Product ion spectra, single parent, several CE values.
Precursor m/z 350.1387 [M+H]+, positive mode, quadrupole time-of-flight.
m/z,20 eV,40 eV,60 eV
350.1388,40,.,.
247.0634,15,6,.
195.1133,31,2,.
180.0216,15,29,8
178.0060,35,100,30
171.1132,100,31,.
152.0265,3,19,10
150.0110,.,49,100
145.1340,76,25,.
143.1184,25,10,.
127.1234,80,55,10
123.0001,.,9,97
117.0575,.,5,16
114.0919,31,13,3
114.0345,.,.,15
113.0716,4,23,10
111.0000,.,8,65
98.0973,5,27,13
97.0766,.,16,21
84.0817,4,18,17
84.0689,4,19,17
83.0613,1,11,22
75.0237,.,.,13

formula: C16H20ClN5O2
smiles: CC(O)CN1CCN(C(=O)c2cnnn2-c2ccccc2Cl)CC1
